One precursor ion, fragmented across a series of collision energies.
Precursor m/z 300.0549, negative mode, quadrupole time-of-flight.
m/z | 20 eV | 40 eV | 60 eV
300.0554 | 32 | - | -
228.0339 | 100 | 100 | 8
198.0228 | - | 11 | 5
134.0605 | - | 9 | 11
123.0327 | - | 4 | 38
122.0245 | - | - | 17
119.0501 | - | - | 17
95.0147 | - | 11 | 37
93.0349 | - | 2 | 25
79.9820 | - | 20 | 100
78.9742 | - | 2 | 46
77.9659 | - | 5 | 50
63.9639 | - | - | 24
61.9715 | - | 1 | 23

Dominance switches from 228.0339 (C9H10NO4S-) to 79.9820 (H2NO2S-) across the collision energy range.
{"adduct": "[M-H]-", "fragments": "228.0339 C9H10NO4S-, 198.0228 C8H8NO3S-, 119.0501 C8H7O-, 93.0349 C6H5O-, 79.9820 H2NO2S-, 78.9742 HNO2S-, 77.9659 NO2S-, 63.9639 O2S-", "formula": "C12H15NO6S", "smiles": "O=C(O)CCNS(=O)(=O)c1ccc2c(c1)OCCCO2", "name": "3-(3,4-dihydro-2H-1,5-benzodioxepine-7-sulfonamido)propanoic acid"}
